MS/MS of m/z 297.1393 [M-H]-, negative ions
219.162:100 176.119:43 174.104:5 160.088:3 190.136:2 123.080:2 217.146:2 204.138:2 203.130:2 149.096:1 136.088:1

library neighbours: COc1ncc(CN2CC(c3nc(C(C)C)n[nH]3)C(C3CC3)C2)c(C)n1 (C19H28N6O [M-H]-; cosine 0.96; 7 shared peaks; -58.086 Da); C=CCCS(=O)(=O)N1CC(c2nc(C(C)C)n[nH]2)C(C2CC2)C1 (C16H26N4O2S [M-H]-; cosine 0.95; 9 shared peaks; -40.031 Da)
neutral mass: 298.1463
formula: C13H22N4O2S
precursor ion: C13H21N4O2S-
groups: sulfonamide; pyrrolidine
smiles: CC(C)c1n[nH]c(C2CN(S(C)(=O)=O)CC2C2CC2)n1
instrument: Bruker timsTOF Pro 2
collision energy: 40 eV
ccs: 179.8
